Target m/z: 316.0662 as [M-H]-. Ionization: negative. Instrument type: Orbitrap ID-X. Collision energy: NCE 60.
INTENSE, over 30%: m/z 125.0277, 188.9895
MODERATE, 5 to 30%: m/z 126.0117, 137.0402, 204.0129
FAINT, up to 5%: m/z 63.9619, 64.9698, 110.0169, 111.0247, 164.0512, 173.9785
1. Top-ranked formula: C13H16FNO5S
2. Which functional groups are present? carboxylic acid; methoxy; sulfonamide; benzene ring; aryl fluoride
3. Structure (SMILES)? COc1ccc(S(=O)(=O)NC2CCC(C(=O)O)C2)cc1F
